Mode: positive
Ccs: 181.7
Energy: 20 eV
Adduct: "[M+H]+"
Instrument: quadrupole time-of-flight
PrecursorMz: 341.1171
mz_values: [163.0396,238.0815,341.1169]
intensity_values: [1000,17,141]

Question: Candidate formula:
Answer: C15H20N2O5S
Question: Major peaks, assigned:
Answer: 163.0396 C9H7O3+
Question: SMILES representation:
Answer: O1CCOc2cc(C(=O)N3CCC(NS(C)(=O)=O)CC3)ccc21
